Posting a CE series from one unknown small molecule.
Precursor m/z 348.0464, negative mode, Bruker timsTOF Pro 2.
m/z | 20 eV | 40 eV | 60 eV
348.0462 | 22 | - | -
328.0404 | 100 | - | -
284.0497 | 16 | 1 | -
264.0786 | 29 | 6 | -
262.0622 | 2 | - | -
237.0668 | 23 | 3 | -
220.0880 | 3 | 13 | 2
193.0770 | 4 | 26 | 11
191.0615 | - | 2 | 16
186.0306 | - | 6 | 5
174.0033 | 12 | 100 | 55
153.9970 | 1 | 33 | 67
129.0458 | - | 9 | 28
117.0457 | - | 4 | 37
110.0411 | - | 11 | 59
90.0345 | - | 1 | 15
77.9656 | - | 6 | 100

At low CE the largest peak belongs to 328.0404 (C15H10N3O4S-); by high CE, 77.9656 (NO2S-) is largest.
Q: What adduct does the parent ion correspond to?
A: [M-H]-
Q: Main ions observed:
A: 328.0404 C15H10N3O4S-, 284.0497 C14H10N3O2S-, 174.0033 C6H5FNO2S-, 153.9970 C6H4NO2S-, 129.0458 C8H5N2-, 117.0457 C7H5N2-, 77.9656 NO2S-
Q: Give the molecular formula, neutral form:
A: C15H12FN3O4S
Q: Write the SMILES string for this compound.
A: O=C(O)c1ccc2[nH]c(CNS(=O)(=O)c3ccccc3F)nc2c1
